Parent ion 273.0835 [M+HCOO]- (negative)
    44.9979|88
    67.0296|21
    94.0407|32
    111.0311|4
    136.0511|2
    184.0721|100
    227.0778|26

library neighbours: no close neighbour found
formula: C8H12N4O4
fragments: 227.0778 C8H11N4O4-; 184.0721 C7H10N3O3-; 94.0407 C4H4N3-
class: Organoheterocyclic compounds > Triazines > Triazinones
smiles: Nc1ncn(C2CC(O)C(CO)O2)c(=O)n1
name: Decitabine
instrument: Orbitrap ID-X
collision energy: merged NCE 15/20/60
